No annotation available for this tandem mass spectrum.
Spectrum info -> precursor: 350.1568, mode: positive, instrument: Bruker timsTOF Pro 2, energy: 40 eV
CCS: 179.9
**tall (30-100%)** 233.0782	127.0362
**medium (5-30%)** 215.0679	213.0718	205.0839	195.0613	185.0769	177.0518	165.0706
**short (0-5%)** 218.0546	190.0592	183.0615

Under [M+H]+, neutral M equals 350.1568 - 1.0073 = 349.1495 Da.
Taking C19H21F2NO3 from the 55 candidates at 10 ppm (+1.6 ppm error, RDBE 9).
Annotated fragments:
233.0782 C14H11F2O+, loss of C5H11NO2
218.0546 C13H8F2O+, loss of C6H14NO2
215.0679 C14H9F2+, loss of C5H13NO3
205.0839 C13H11F2+, loss of C6H11NO3
127.0362 C7H5F2+, loss of C12H17NO3
Compound: OCC1CN(Cc2cccc(OCc3ccc(F)cc3F)c2)CC1O; Formula: C19H21F2NO3
